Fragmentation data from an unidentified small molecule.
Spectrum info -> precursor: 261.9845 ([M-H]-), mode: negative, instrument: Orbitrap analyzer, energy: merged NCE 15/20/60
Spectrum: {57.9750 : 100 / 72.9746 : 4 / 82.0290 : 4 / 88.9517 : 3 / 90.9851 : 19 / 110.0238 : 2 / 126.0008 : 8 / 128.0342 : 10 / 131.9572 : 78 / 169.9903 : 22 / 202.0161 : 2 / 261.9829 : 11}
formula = C8H9NO5S2
smiles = O=C(O)CCC(C(=O)O)N1C(=O)CSC1=S
